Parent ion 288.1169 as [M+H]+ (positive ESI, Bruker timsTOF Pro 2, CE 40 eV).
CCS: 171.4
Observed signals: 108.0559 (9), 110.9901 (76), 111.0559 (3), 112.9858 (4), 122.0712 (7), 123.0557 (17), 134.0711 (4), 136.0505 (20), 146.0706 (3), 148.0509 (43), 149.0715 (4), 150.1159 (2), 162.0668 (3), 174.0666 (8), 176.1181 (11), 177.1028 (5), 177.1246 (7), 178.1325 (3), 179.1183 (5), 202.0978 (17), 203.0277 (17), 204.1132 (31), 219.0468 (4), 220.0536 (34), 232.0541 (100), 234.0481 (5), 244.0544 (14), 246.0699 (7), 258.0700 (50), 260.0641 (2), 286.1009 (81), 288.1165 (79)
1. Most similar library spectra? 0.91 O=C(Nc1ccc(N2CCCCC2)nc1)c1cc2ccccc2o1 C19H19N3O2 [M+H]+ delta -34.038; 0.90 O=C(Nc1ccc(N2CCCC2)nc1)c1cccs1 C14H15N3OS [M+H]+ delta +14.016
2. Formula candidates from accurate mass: C9H16F3N3O4 (+1.2 ppm), C15H17N3OS (+1.4 ppm), C11H23ClFNO2S (-9.0 ppm); 31 CHNOPSFCl formulas within 10 ppm
3. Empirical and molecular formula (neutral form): C15H17N3OS
4. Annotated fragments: 258.0700 C13H12N3OS+; 232.0541 C11H10N3OS+; 220.0536 C10H10N3OS+; 148.0509 C7H6N3O+; 110.9901 C5H3OS+
5. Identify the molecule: N-[6-(piperidin-1-yl)pyridin-3-yl]thiophene-2-carboxamide
6. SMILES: O=C(Nc1ccc(N2CCCCC2)nc1)c1cccs1
